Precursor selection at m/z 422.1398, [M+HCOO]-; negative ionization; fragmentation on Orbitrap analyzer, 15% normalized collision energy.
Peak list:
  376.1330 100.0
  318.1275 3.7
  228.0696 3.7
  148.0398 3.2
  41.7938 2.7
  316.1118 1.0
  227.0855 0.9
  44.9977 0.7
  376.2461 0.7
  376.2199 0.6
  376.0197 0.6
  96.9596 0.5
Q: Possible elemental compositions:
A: C18H23N3O4S (+1.8 ppm), C14H30F2NO2PS2 (-2.0 ppm), C15H21F6NO3 (-2.6 ppm), C23H20FNO3 (-3.0 ppm); 50 CHNOPSFCl formulas within 5 ppm
Q: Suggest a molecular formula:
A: C18H23N3O4S
Q: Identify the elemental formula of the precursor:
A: C19H24N3O6S-
Q: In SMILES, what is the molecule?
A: c1cc(S(=O)(=O)NC(C)CC)ccc1OCC(=O)NCc1ccncc1
